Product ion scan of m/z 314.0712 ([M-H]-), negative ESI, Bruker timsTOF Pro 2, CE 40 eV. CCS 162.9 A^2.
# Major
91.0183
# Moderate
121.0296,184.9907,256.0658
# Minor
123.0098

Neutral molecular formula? C13H17NO6S. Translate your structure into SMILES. CCC(C)N(CC(=O)O)S(=O)(=O)c1cccc2c1OCO2. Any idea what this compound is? 2-[N-(butan-2-yl)-1,3-dioxaindane-4-sulfonamido]acetic acid.
